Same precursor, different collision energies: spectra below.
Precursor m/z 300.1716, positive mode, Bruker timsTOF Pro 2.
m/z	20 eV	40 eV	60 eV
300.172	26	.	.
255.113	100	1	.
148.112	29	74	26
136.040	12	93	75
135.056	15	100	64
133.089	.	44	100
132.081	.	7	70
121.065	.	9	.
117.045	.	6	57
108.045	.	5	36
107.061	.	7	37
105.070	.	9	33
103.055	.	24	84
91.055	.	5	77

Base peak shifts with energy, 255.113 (C15H15N2O2+) first, then 133.089 (C9H11N+) at the top of the ramp.
{"adduct": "[M+H]+", "fragments": "255.113 C15H15N2O2+, 148.112 C10H14N+, 136.040 C7H6NO2+, 135.056 C7H7N2O+, 133.089 C9H11N+, 132.081 C9H10N+, 117.045 C7H5N2+, 108.045 C6H6NO+", "formula": "C17H21N3O2", "smiles": "Cc1ccc(C(=O)NC(CN(C)C)c2ccccc2)c(=O)[nH]1"}
